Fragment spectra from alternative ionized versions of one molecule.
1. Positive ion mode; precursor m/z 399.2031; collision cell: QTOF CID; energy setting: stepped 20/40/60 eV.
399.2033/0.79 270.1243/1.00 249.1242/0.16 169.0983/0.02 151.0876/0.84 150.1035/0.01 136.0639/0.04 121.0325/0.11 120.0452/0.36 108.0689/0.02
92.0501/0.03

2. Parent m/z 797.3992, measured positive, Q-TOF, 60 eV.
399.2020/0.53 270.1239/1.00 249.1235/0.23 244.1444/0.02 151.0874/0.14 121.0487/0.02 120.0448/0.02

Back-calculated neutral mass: 398.1958 from 399.2031 as [M+H]+, 398.1960 from 797.3992 as [2M+H]+.
formula: C21H26N4O4
fragments: from the [M+H]+ precursor, 270.1243 C15H16N3O2+; 249.1242 C13H17N2O3+; 151.0876 C8H11N2O+; 136.0639 C7H8N2O+; 120.0452 C7H6NO+
smiles: CC(C)(C)c1cc(C(=O)Nc2ccc(C(=O)N3CCC(C(=O)O)CC3)cc2)[nH]n1
name: 1-[4-(3-tert-butyl-1H-pyrazole-5-amido)benzoyl]piperidine-4-carboxylic acid
